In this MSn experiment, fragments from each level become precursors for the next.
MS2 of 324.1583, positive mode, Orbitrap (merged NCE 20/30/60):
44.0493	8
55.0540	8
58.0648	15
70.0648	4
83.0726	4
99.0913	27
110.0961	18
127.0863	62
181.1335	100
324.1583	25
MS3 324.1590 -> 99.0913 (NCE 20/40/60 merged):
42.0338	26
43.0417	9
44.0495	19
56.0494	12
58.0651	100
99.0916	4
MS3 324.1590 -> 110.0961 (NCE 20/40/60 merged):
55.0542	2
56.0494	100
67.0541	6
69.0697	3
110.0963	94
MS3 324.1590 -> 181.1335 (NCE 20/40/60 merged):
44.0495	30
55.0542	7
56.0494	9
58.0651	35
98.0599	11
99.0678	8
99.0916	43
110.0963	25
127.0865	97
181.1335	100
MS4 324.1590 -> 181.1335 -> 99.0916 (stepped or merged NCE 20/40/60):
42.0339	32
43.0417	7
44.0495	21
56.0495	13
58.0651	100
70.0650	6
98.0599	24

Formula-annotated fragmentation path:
C15H23ClN5O+ -(C10H12ClN3O)-> C5H11N2+
C15H23ClN5O+ -(C8H11ClN4O)-> C7H12N+
C15H23ClN5O+ -(C5H6ClN3)-> C10H17N2O+ -(C5H6O)-> C5H11N2+
Question: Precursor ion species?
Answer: [M+H]+
Question: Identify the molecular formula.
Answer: C15H22ClN5O
Question: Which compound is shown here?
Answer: 3-{4-[(5-chloropyrimidin-2-yl)(methyl)amino]piperidin-1-yl}-1-methylpyrrolidin-2-one
Question: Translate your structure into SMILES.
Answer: CN1CCC(N2CCC(N(C)c3ncc(Cl)cn3)CC2)C1=O
